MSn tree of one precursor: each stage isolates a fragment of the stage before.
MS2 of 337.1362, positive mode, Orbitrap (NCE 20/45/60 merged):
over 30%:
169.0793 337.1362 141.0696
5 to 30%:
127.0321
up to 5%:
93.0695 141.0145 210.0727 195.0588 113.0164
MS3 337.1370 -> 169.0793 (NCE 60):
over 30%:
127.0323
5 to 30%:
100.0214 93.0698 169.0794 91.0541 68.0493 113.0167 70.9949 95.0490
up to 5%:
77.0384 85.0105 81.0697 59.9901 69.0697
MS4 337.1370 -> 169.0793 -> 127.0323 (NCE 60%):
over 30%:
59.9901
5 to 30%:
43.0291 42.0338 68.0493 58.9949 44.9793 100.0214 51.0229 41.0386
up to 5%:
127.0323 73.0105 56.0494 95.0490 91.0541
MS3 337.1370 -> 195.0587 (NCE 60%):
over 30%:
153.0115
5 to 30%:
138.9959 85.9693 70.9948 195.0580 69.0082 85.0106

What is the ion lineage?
C20H21N2OS+ -(C12H8O)-> C8H13N2S+ -(C3H6)-> C5H7N2S+
C20H21N2OS+ -(C11H10)-> C9H11N2OS+
{"adduct": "[M+H]+", "formula": "C20H20N2OS", "smiles": "CC1CCc2nc(NC(=O)Cc3cccc4ccccc34)sc2C1"}
